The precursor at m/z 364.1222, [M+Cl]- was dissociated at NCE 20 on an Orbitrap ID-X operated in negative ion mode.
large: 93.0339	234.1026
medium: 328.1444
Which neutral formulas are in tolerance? C21H19N3O (0.0 ppm), C11H25F2N5S2 (+2.6 ppm), C18H20FN3O2 (-3.5 ppm), C12H28ClN3O3S (-3.6 ppm); 21 CHNOPSFCl formulas within 5 ppm. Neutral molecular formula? C21H19N3O. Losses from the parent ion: ClH (hydrogen chloride) to 328.1444. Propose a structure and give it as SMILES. c1ccccc1Nc1nc2ccccc2n1CCOc1ccccc1.
